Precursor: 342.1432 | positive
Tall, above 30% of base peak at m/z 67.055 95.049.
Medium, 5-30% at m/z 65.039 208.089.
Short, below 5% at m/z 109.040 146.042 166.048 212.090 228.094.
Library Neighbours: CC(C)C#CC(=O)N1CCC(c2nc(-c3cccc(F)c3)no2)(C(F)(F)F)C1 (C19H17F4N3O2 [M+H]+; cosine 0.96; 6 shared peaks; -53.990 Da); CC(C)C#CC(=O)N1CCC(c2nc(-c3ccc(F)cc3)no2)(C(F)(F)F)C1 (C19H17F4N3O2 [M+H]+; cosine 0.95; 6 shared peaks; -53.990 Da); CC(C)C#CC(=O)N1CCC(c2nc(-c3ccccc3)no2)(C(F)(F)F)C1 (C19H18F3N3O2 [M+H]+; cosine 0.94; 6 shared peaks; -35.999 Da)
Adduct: [M+H]+
Formula: C16H18F3N3O2
Fragments: 166.048 C6H7F3NO+, 95.049 C6H7O+, 67.055 C5H7+, 65.039 C5H5+
Smiles: o1nc(C2CC2)nc1C1(C(F)(F)F)CCN(C(=O)C#CC(C)C)C1
Instrument: Bruker timsTOF Pro 2
Collision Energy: 40 eV
Ccs: 180.7
